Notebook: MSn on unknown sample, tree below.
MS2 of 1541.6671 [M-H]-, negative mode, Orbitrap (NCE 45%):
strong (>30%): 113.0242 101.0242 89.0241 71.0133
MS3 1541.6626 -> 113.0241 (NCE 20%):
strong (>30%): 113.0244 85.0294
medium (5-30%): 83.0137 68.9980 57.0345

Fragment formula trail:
C70H109O37- -(C65H104O34)-> C5H5O3-
{"formula": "C70H110O37", "class": "Lipids and lipid-like molecules > Prenol lipids > Terpene glycosides", "smiles": "CC1OC(OC2C(C)OC(OC(=O)C34CCC(C)(C)CC3C3=CCC5C6(C)CCC(OC7OC(C(=O)O)C(O)C(OC8OCC(O)C(O)C8O)C7OC7OC(CO)C(O)C(O)C7O)C(C)(C=O)C6CCC5(C)C3(C)CC4O)C(OC3OC(CO)C(O)C(O)C3O)C2O)C(O)C(O)C1OC1OCC(O)C(O)C1O"}
